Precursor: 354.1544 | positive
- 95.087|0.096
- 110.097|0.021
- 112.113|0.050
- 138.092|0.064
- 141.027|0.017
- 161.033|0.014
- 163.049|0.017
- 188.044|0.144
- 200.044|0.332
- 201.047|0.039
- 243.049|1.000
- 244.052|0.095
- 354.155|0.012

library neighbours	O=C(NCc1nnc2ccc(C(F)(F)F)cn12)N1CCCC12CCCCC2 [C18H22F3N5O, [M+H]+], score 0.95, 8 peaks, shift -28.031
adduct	[M+H]+
candidate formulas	C16H18F3N5O (+2.2 ppm), C12H23F4NO6 (+2.8 ppm), C16H24N3O4P (-9.4 ppm); 54 CHNOPSFCl formulas within 10 ppm
formula	C16H18F3N5O
fragments	243.049 C9H6F3N4O+; 200.044 C8H5F3N3+; 188.044 C7H5F3N3+
smiles	O=C(NCc1nnc2ccc(C(F)(F)F)cn12)N1CCCC2(CC2)C1
instrument	Bruker timsTOF Pro 2
collision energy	40 eV
ccs	181.4
